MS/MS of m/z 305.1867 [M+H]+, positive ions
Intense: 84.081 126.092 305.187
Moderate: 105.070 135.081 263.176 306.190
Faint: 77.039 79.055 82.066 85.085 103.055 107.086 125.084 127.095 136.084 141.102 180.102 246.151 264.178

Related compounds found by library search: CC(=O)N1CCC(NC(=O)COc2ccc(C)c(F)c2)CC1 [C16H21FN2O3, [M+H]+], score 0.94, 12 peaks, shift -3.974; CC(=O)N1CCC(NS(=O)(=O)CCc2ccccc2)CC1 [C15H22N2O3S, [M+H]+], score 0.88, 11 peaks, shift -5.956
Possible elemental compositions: C17H24N2O3 (+2.4 ppm), C15H29O4P (-3.0 ppm), C16H29ClO3 (-3.6 ppm), C15H21FN6 (-5.8 ppm); 15 CHNOPSFCl formulas within 10 ppm
MolecularFormula: C17H24N2O3
Which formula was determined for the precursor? C17H25N2O3+
Informative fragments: 84.081 = tetrahydropyridinium (piperidine type); 77.039 = phenyl
Translate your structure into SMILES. c1(C)ccc(C)cc1OCC(=O)NC1CCN(C(C)=O)CC1
Which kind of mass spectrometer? Bruker timsTOF Pro 2
Collision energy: 20/40/60 eV combined
CCS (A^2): 175.4
